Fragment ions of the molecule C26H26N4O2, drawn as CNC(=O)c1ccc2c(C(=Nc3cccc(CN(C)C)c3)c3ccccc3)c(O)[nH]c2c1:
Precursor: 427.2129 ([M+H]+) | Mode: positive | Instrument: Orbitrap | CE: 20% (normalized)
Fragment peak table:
297.1395 2
325.1336 9
370.1893 3
382.1548 100
396.1708 7
427.2129 72
